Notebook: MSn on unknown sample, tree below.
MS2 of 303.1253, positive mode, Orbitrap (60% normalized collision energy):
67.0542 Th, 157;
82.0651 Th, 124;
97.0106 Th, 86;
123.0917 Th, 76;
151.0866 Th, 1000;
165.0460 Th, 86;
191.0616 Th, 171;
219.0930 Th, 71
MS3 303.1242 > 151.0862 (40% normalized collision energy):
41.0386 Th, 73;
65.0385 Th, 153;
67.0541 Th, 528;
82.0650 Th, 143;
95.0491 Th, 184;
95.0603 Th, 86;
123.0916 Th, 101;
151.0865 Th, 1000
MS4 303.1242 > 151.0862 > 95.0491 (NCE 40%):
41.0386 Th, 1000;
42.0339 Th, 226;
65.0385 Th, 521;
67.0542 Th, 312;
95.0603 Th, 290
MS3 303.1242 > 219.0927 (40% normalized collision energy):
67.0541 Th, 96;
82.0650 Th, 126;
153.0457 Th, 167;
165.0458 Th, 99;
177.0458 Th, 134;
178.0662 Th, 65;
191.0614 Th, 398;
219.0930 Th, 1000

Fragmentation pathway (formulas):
C15H16FN4O2+ -(C7H5FN2O)-> C8H11N2O+ -(C2H4N2)-> C6H7O+
C15H16FN4O2+ -(C3H4N2O)-> C12H12FN2O+
Name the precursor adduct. [M+H]+
From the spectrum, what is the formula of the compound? C15H15FN4O2
Give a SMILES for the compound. Cc1nnc(C2CCCN(c3nc4ccc(F)cc4o3)C2)o1
